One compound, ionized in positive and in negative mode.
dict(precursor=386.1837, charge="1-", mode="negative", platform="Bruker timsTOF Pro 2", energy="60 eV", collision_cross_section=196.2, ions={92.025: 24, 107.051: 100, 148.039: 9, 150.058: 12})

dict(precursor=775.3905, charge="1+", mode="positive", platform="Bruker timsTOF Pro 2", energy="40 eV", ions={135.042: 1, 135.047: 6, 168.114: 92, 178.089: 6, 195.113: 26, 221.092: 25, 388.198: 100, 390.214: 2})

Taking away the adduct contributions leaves 387.1910 from 386.1837 as [M-H]-, 387.1916 from 775.3905 as [2M+H]+.
1. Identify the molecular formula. C19H25N5O4
2. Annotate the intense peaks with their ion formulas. from the [M-H]- precursor, 150.058 C8H8NO2-, 148.039 C8H6NO2-, 107.051 C7H7O-, 92.025 C4H2N3-
3. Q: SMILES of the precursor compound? COc1cccc(C(=O)NCCNC(=O)Nc2cnn(CC3CCCO3)c2)c1
